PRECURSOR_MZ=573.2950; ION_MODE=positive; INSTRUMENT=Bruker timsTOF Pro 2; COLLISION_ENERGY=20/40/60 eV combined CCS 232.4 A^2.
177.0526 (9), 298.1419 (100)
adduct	[2M+Na]+
formula	C16H21NO3
fragments	298.1419 C16H21NNaO3+, 177.0526 C8H10NaO3+
rdbe	7
groups	carboxylic acid; amide; benzene ring
smiles	Cc1cccc(NC(=O)CC2(C(=O)O)CCCC2)c1C
